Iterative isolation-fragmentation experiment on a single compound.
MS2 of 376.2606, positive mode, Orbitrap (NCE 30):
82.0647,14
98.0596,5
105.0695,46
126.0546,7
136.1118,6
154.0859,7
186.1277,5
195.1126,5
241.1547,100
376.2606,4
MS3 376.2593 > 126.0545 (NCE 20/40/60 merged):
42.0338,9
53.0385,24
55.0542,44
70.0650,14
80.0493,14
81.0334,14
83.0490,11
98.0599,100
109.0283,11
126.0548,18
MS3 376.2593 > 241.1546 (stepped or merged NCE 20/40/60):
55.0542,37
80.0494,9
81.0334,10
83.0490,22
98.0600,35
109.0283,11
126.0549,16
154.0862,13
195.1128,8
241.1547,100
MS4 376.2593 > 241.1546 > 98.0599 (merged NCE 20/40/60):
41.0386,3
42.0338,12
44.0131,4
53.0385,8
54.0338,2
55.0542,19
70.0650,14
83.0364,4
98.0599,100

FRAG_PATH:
C21H34N3O3+ -(C9H13N)-> C12H21N2O3+ -(C7H13NO2)-> C5H8NO+
Q: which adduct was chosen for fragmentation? [M+H]+. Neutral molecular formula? C21H33N3O3. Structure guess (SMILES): CCOC1CC(CNC(=O)N(C)Cc2cccc(C)c2)(N2CCOCC2)C1.
